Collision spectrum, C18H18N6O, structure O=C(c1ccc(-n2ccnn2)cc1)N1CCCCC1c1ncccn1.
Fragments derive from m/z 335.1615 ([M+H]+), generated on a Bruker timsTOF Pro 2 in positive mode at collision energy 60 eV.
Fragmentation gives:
  m/z (Th)         RA      label
================================
    74.015       0.04      C6H2+
    75.023       0.36      C6H3+
    76.030       0.16      C6H4+
    89.039       1.00      C7H5+
    90.034       0.05     C6H4N+
   104.026       0.43    C5H2N3+
   116.050       0.62     C8H6N+
   134.072       0.04    C7H8N3+
   144.045       0.24    C9H6NO+
   145.063       0.03    C10H9O+
